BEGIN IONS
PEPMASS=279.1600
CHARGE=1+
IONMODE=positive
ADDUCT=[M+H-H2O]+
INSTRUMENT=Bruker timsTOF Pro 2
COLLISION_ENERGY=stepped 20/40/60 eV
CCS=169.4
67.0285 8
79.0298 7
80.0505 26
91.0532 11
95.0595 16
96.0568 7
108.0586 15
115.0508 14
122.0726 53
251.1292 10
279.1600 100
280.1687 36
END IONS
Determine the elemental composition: C17H20N4O. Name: 2-(2,3-dihydro-1H-inden-5-yl)-N-{2-[(pyrimidin-2-yl)amino]ethyl}acetamide. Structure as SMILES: O=C(Cc1ccc2c(c1)CCC2)NCCNc1ncccn1.
